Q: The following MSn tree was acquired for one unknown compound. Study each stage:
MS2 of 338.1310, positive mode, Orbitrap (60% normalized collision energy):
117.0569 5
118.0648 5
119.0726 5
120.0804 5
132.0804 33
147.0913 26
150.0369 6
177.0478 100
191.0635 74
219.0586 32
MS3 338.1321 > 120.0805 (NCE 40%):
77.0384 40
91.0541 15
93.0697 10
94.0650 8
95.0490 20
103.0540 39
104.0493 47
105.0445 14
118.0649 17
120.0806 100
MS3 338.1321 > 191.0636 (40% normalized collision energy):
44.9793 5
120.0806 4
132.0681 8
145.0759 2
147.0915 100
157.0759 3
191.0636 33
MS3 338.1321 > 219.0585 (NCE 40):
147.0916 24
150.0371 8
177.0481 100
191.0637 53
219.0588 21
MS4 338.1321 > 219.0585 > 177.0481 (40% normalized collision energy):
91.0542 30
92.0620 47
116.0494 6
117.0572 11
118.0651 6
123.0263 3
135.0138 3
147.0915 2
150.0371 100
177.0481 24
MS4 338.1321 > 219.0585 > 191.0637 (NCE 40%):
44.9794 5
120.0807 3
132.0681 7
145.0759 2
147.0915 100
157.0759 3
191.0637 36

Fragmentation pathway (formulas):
C19H20N3OS+ -(C11H10N2OS)-> C8H10N+
C19H20N3OS+ -(C9H9NO)-> C10H11N2S+
C19H20N3OS+ -(C8H9N)-> C11H11N2OS+ -(C2H2O)-> C9H9N2S+
C19H20N3OS+ -(C8H9N)-> C11H11N2OS+ -(CO)-> C10H11N2S+
{"adduct": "[M+H]+", "formula": "C19H19N3OS", "smiles": "c1(C)cc2nc(SCC(=O)N3CCc4ccccc43)[nH]c2cc1C"}
